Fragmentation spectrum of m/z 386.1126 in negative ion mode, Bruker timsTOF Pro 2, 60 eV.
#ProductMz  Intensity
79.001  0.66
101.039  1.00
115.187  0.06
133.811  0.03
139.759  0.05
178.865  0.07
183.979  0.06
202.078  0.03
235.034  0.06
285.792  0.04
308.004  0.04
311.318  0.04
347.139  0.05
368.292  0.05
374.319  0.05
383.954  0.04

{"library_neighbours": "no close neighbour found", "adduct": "[M-H]-", "candidate_formulas": "C20H16F3N3O2 (+1.1 ppm), C20H19F2N3OS (-4.7 ppm), C15H22F4NO4P (-6.2 ppm), C20H22ClN3OS (+6.9 ppm); 131 CHNOPSFCl formulas within 10 ppm", "formula": "C20H16F3N3O2", "groups": "amide, benzene ring, trifluoromethyl", "smiles": "O=C(NCc1cccc(OCC(F)(F)F)c1)c1cnnc(-c2ccccc2)c1"}
